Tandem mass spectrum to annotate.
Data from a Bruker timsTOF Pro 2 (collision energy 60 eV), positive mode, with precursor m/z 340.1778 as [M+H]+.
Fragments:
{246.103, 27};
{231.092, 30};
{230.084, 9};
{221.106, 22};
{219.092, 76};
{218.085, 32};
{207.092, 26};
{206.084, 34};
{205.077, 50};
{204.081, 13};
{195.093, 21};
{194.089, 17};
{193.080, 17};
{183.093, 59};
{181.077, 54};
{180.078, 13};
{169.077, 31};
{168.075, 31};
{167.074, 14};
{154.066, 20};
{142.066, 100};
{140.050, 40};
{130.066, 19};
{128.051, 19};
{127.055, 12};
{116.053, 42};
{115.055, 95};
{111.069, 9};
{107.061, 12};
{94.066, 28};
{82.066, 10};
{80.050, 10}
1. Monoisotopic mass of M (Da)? 339.1695
2. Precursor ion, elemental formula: C18H22N5O2+
3. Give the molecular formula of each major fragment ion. 219.092 C15H11N2+; 205.077 C14H9N2+; 183.093 C12H11N2+; 181.077 C12H9N2+; 142.066 C10H8N+
4. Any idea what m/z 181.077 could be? C12H9N2+
5. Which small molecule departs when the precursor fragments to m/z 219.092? C3H11N3O2
6. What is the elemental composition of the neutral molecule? C18H21N5O2
7. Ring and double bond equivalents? 11
8. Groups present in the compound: alcohol, methoxy, aniline nitrogen, benzene ring, pyridine, pyrrolidine
9. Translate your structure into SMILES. COC1CN(c2nc3ccccc3cc2CO)CC1c1cn(C)nn1
10. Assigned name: {2-[(3S,4S)-3-methoxy-4-(1-methyl-1H-1,2,3-triazol-4-yl)pyrrolidin-1-yl]quinolin-3-yl}methanol
